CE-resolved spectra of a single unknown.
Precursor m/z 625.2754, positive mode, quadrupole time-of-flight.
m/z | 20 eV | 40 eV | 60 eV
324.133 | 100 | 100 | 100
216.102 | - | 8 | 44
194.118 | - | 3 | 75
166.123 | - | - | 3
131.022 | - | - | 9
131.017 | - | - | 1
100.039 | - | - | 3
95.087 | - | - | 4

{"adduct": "[2M+Na]+", "formula": "C16H19N3O3", "smiles": "O=C(CCc1nc(-c2ccoc2)no1)N1CCC(C2CC2)C1"}
